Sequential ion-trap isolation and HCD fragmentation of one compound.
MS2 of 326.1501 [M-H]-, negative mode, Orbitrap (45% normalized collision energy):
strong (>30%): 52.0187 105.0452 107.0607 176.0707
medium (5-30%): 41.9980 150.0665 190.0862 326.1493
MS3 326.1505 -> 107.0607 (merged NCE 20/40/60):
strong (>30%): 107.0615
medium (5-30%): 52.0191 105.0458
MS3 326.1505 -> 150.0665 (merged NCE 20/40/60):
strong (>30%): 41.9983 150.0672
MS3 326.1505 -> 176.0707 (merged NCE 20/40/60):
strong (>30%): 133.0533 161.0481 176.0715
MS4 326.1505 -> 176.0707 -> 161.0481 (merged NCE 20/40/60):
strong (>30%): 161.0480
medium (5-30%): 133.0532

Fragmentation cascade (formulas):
C18H20N3O3- -(C12H13NO3)-> C6H7N2-
C18H20N3O3- -(C11H12O2)-> C7H8N3O-
C18H20N3O3- -(C8H10N2O)-> C10H10NO2- -(CH3)-> C9H7NO2-
formula: C18H21N3O3
smiles: [nH]1nc(C(=O)NC2CCc3cc(OC)c(OC)cc32)c2c1CCC2
name: N-(5,6-dimethoxy-2,3-dihydro-1H-inden-1-yl)-1,4,5,6-tetrahydrocyclopenta[c]pyrazole-3-carboxamide
